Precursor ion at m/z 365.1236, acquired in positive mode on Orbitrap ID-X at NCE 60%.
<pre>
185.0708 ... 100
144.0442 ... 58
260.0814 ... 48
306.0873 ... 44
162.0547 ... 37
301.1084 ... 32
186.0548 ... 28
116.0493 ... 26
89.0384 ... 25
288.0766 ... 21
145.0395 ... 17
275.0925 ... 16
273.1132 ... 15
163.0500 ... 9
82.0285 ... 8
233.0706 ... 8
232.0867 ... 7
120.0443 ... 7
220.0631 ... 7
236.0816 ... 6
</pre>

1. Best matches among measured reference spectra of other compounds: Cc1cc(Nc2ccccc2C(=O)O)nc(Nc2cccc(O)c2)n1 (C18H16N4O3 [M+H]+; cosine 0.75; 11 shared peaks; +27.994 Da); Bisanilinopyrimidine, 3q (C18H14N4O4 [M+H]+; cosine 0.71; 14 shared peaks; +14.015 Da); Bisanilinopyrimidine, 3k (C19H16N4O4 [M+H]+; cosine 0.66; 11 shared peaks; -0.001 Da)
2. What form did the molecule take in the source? [M+H]+
3. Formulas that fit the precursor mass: C10H26FN4O3PS2 (-1.3 ppm), C19H16N4O4 (-2.3 ppm), C11H23ClF2N4O3S (+4.3 ppm); 57 CHNOPSFCl formulas within 5 ppm
4. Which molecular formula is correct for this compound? C19H16N4O4
5. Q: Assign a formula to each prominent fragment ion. 301.1084 C18H13N4O+, 288.0766 C17H10N3O2+, 275.0925 C16H11N4O+, 273.1132 C17H13N4+, 89.0384 C7H5+
6. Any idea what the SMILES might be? Cc1cc(Nc2ccccc2C(=O)O)nc(Nc2cccc(C(=O)O)c2)n1
